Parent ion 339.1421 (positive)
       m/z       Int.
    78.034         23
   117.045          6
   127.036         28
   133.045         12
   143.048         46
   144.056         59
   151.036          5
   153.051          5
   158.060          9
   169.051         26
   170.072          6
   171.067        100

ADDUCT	[M+H]+
CANDIDATE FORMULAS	C14H14N10O (-1.1 ppm), C19H16F2N4 (+1.5 ppm), C11H23N4O6P (-2.1 ppm); 60 CHNOPSFCl formulas within 10 ppm
FORMULA	C19H16F2N4
FRAGMENTS	171.067 C9H7N4+; 169.051 C9H5N4+; 158.060 C8H6N4+; 144.056 C8H6N3+; 143.048 C8H5N3+; 133.045 C9H6F+; 127.036 C7H5F2+; 117.045 C7H5N2+
SMILES	N#Cc1c(N2CCC(c3ccc(F)c(F)c3)CC2)nc2ccccn12
INSTRUMENT	Bruker timsTOF Pro 2
COLLISION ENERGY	60 eV
CCS	184.7
